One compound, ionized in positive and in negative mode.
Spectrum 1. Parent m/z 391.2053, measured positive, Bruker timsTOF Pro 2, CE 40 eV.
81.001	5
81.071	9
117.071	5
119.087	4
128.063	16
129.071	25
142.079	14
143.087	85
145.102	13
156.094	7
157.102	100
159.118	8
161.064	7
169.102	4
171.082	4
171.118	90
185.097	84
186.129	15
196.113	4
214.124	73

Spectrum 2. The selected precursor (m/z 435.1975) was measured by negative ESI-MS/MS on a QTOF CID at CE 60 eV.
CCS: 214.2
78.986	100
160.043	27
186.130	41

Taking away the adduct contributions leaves 390.1980 from 391.2053 as [M+H]+, 390.1993 from 435.1975 as [M+HCOO]-.
Formula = C21H30N2O3S
Fragments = from the [M+HCOO]- precursor, 186.130 C13H16N-; 160.043 C6H10NO2S-; 78.986 CH3O2S-
Smiles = S(C)(=O)(=O)C1CCC(NC(=O)N2CC=C(c3ccc(CC)cc3)CC2)CC1
